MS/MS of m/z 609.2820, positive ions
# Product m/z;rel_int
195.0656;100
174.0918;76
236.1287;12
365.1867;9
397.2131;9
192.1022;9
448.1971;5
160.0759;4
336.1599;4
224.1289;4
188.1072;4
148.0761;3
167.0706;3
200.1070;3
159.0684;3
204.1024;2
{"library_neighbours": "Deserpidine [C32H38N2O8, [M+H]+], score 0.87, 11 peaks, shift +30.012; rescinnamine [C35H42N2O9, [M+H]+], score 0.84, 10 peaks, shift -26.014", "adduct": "[M+H]+", "formula": "C33H40N2O9", "precursor_ion": "C33H41N2O9+", "fragments": "236.1287 C13H18NO3+, 195.0656 C10H11O4+, 174.0918 C11H12NO+", "smiles": "COC(=O)C1C2CC3c4[nH]c5cc(OC)ccc5c4CCN3CC2CC(OC(=O)c2cc(OC)c(OC)c(OC)c2)C1OC", "name": "reserpine", "reported_from": "Rauvolfia serpentina, Rauvolfia verticillata, Alstonia constricta, Vinca minor and others", "instrument": "Orbitrap ID-X", "collision_energy": "NCE 45"}
